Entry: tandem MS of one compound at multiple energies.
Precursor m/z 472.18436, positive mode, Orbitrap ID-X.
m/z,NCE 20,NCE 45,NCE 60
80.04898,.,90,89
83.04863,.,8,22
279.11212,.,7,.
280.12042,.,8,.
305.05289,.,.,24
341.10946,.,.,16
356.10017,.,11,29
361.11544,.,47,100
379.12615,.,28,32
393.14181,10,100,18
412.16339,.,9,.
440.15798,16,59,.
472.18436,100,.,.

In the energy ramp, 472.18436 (C25H25F3N3O3+) starts as the base peak and 361.11544 (C19H16F3N2O2+) ends as it.
Which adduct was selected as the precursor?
[M+H]+
Annotate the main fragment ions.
440.15798 C24H21F3N3O2+, 393.14181 C20H20F3N2O3+, 379.12615 C19H18F3N2O3+, 361.11544 C19H16F3N2O2+, 356.10017 C19H13F3N3O+, 341.10946 C19H15F2N2O2+, 305.05289 C15H8F3N2O2+, 83.04863 C5H7O+
What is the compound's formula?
C25H24F3N3O3
Chemotaxonomic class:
Phenylquinolines
SMILES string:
COC(=O)C1=C(N)N(c2cccc(C(F)(F)F)c2)C2=C(C(=O)CC(C)(C)C2)C1c1cccnc1
